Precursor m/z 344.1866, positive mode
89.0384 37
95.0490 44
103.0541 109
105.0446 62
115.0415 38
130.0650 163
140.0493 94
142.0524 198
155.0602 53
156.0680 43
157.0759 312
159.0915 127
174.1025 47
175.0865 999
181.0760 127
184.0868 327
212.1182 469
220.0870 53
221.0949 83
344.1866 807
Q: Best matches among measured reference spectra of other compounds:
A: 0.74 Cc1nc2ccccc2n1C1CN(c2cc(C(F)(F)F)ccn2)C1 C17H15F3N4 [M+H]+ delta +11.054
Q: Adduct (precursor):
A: [M+H]+
Q: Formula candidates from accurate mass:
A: C15H28F3NO2S (+0.1 ppm), C21H21N5 (-1.1 ppm), C20H25NO4 (+2.8 ppm), C18H27F2NOS (+3.4 ppm); 19 CHNOPSFCl formulas within 5 ppm
Q: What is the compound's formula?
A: C21H21N5
Q: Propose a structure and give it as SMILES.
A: Cc1nc2ccccc2n1C1CN(c2nc3c(cc2C#N)CCCC3)C1
Q: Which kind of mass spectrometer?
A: Orbitrap ID-X, MSn scans merged into one pseudo-MS2
Q: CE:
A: stepped or merged NCE 20/40/45/60
